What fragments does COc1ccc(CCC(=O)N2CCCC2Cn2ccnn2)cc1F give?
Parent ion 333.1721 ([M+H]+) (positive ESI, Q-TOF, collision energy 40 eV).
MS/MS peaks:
{"masses": [84.081, 139.056, 264.140], "heights": [7, 100, 20], "ion": ["C5H10N+", "C8H8FO+", "C15H19FNO2+"]}
Ion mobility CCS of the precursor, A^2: 169.0
